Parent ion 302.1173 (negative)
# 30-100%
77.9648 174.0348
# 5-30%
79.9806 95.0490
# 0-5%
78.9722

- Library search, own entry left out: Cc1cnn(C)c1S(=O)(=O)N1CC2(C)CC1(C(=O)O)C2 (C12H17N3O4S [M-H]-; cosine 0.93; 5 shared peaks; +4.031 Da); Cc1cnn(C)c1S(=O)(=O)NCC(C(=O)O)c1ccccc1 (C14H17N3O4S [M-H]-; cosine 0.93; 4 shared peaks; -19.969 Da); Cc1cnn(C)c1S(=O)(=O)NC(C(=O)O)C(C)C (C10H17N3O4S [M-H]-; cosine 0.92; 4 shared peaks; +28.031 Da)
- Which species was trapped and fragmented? [M-H]-
- Elemental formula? C12H21N3O4S
- Key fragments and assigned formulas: 174.0348 C5H8N3O2S-; 79.9806 H2NO2S-; 77.9648 NO2S-
- Ring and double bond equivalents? 4
- Can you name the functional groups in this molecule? carboxylic acid; sulfonamide; pyrazole
- Any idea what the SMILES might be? Cc1cnn(C)c1S(=O)(=O)NC(CC(=O)O)C(C)(C)C
- MS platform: Bruker timsTOF Pro 2
- Collision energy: 60 eV
- CCS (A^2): 171.9
